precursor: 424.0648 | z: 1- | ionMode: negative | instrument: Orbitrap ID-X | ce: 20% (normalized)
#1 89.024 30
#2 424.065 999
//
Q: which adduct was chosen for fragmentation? [M-H]-. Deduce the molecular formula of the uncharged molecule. C17H19N3O6S2. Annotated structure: COc1ccc(S(C)(=O)=O)cc1S(=O)(=O)Nc1ccc2c(c1)CN(C)C(=O)N2.
